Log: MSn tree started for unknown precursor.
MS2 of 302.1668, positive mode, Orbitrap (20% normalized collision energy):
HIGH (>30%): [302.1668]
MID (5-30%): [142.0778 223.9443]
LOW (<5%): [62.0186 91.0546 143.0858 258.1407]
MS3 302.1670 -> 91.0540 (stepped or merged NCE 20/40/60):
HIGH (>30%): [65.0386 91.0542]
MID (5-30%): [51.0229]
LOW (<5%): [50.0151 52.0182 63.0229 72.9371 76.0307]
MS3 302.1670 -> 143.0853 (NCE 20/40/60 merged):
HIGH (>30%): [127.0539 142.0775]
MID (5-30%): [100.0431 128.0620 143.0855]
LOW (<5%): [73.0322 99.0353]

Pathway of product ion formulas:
C17H21FN3O+ -(C10H14FN3O)-> C7H7+
C17H21FN3O+ -(C6H10FN3O)-> C11H11+
{"adduct": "[M+H]+", "formula": "C17H20FN3O", "smiles": "CCc1ncnc(NCC2(c3ccccc3)CC(O)C2)c1F"}
